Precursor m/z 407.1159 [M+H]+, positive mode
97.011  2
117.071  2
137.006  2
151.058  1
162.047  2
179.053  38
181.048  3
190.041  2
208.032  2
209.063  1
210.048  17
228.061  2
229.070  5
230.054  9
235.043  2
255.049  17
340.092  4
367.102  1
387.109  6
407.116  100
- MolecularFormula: C19H17F3N4OS
- Annotation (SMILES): CC1CCc2sc(C(=O)Nc3ccc(-n4cncn4)cc3C(F)(F)F)cc2C1
- MS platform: Bruker timsTOF Pro 2
- CE: 20/40/60 eV combined
- CCS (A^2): 207.7
